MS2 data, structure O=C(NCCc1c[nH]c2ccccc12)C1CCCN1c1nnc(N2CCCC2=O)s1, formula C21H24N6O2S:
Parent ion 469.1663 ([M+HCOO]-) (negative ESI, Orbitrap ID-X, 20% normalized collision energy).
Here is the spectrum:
44.998 66
57.975 8
195.034 27
338.108 22
423.161 100
